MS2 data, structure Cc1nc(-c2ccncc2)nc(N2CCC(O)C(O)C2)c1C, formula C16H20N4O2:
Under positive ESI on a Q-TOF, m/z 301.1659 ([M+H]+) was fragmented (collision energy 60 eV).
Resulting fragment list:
Strong, 30-100%: 105.0448 213.1136 211.0985 145.0763 186.1023
Medium, 5-30%: 184.0871 227.1292 118.0649 106.0654 199.0993 133.0760 159.0919
